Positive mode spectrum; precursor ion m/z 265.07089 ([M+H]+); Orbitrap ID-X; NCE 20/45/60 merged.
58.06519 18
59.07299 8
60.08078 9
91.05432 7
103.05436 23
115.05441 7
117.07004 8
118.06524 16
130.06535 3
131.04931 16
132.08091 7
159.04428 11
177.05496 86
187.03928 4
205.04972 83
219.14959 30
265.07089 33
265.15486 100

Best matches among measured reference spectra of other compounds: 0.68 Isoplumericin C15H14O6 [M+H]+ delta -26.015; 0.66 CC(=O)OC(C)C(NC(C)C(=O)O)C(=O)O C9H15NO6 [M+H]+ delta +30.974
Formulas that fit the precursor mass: C9H8F4N4O (+0.7 ppm), C13H12O6 (+0.9 ppm), C9H16F4S2 (+2.5 ppm), C6H15ClF2N4OS (+4.9 ppm); 14 CHNOPSFCl formulas within 5 ppm
Neutral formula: C13H12O6
Loss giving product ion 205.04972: C2H4O2
What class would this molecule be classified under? 1-benzopyrans
Proposed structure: CC1(O)Cc2oc3cc(O)c(O)cc3c(=O)c2CO1
Compound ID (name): Penialidin F
Taxa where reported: Penicillium simplicissimum, Penicillium janthinellum and 1 more
